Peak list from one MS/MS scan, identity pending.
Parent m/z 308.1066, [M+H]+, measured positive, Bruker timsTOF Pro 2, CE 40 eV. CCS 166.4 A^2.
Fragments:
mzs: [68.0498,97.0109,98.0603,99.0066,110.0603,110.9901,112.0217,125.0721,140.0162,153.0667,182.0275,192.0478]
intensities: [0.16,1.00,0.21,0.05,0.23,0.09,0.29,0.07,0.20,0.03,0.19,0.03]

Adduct [M+H]+ -> M = 308.1066 - 1.0073 = 307.0993 Da
Elemental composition C14H17N3O3S (+0.9 ppm, RDBE 8), picked from 46 formulas within 10 ppm.
Explained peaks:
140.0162 C6H6NOS+, loss of C8H12N2O2
112.0217 C5H6NS+, loss of C9H12N2O3
110.0603 C6H8NO+, loss of C8H10N2O2S
98.0603 C5H8NO+, loss of C9H10N2O2S
97.0109 C5H5S+, loss of C9H13N3O3
All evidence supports C14H17N3O3S with the connectivity CC(=O)NCc1ccc(C(=O)NCc2c(C)noc2C)s1.
